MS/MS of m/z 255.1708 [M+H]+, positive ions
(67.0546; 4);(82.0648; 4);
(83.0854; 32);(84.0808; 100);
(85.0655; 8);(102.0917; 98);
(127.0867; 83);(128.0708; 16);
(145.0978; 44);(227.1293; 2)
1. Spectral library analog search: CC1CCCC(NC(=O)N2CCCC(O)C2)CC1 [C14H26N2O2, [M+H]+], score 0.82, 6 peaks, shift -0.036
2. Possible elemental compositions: C13H22N2O3 (+1.9 ppm), C11H24F2N2S (+2.7 ppm), C13H22F4 (-8.8 ppm); 8 CHNOPSFCl formulas within 10 ppm
3. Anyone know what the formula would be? C13H22N2O3
4. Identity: (1-carbamoylpyrrolidin-2-yl)methyl 2-cyclopentylacetate
5. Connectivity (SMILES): NC(=O)N1CCCC1COC(=O)CC1CCCC1
6. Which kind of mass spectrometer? Bruker timsTOF Pro 2
7. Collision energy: 40 eV
8. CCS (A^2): 161.5
